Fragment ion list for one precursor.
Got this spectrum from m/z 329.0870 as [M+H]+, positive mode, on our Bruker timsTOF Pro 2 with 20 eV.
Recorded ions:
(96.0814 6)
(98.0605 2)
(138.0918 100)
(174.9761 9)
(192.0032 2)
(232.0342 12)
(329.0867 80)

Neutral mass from [M+H]+: 329.0870 - 1.0073 = 328.0797 Da.
Formula: C15H15ClF2N2O2, +2.2 ppm, RDBE 8 (one of 83 candidates at 10 ppm).
Product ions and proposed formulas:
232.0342 C10H9ClF2NO+, loss of C5H7NO
174.9761 C7H2ClF2O+, loss of C8H14N2O
138.0918 C8H12NO+, loss of C7H4ClF2NO
96.0814 C6H10N+, loss of C9H6ClF2NO2
Product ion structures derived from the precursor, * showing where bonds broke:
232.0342 *C(C)(C)NC(=O)c1ccc(Cl)c(F)c1F
174.9761 *C(=O)c1ccc(Cl)c(F)c1F
138.0918 *C(C)(C)c1c(C)noc1C
Everything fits Cc1noc(C)c1C(C)(C)NC(=O)c1ccc(Cl)c(F)c1F, a C15H15ClF2N2O2 molecule.
